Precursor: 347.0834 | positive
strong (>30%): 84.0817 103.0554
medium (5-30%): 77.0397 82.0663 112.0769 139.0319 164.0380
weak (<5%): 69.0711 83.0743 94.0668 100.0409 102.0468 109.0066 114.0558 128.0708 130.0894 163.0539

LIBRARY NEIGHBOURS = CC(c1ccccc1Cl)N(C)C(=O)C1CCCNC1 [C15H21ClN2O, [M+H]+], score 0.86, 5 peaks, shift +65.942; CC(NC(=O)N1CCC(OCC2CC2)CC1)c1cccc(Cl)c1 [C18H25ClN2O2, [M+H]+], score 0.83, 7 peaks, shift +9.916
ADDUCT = [M+H]+
FORMULA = C14H19ClN2O4S
FRAGMENTS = 164.0380 C5H10NO3S+; 103.0554 C8H7+; 84.0817 C5H10N+; 82.0663 C5H8N+; 77.0397 C6H5+
RDBE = 6
SMILES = CC(NS(=O)(=O)N1CCC(C(=O)O)CC1)c1cccc(Cl)c1
INSTRUMENT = Bruker timsTOF Pro 2
COLLISION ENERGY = 60 eV
CCS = 169.3
